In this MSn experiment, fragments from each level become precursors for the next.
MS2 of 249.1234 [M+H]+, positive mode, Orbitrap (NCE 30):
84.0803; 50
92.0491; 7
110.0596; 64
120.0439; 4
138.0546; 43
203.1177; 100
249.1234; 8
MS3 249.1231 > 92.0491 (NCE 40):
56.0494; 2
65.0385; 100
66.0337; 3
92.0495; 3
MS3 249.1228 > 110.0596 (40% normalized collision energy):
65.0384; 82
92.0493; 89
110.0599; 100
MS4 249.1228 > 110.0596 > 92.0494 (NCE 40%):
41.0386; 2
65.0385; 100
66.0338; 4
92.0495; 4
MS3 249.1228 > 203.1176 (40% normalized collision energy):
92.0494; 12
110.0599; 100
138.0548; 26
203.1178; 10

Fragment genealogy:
C13H17N2O3+ -(C7H11NO3)-> C6H6N+
C13H17N2O3+ -(C7H9NO2)-> C6H8NO+ -(H2O)-> C6H6N+
C13H17N2O3+ -(CH2O2)-> C12H15N2O+
formula: C13H16N2O3
smiles: Cc1cccc(C(=O)N2CCCCC2C(=O)O)n1
